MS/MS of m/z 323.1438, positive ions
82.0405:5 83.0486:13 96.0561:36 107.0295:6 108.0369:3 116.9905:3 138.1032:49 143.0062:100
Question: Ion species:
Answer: [M+H]+
Question: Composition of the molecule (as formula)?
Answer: C16H20ClFN4
Question: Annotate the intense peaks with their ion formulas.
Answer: 143.0062 C7H5ClF+, 138.1032 C7H12N3+, 107.0295 C7H4F+, 96.0561 C4H6N3+, 83.0486 C3H5N3+
Question: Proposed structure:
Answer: CC(NCc1c(F)cccc1Cl)c1nnc2n1CCCCC2
Question: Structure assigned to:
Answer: [(2-chloro-6-fluorophenyl)methyl][(1R)-1-{5H,6H,7H,8H,9H-[1,2,4]triazolo[4,3-a]azepin-3-yl}ethyl]amine
Question: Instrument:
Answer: Bruker timsTOF Pro 2
Question: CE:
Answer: 60 eV
Question: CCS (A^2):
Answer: 168.9
